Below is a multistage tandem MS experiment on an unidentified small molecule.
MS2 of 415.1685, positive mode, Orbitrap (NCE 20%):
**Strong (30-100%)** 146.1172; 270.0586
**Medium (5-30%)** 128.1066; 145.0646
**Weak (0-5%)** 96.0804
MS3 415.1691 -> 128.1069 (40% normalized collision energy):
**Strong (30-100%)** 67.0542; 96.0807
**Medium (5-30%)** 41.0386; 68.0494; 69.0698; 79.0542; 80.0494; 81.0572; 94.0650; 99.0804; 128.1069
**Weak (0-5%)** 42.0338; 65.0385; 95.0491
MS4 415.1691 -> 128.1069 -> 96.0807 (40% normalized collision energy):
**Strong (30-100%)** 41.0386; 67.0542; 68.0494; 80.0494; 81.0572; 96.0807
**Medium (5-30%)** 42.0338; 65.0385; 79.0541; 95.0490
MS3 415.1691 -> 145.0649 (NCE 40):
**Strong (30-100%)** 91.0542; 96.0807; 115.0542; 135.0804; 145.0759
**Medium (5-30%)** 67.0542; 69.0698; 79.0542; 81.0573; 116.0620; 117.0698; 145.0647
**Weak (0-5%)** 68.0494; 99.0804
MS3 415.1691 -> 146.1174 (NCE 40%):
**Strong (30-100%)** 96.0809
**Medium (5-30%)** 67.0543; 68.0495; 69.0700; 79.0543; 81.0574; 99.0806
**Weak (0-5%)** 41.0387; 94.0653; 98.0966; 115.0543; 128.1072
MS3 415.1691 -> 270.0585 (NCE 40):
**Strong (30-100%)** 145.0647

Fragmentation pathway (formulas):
C22H27N2O4S+ -(C15H13NO3S)-> C7H14NO+ -(CH4O)-> C6H10N+
C22H27N2O4S+ -(C12H18N2O3S)-> C10H9O+
C22H27N2O4S+ -(C15H11NO2S)-> C7H16NO2+
C22H27N2O4S+ -(C7H15NO2)-> C15H12NO2S+
Adduct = [M+H]+
Formula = C22H26N2O4S
Smiles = COCC1(O)CCN(C(=O)c2ccsc2NC(=O)c2ccc3c(c2)CCC3)CC1
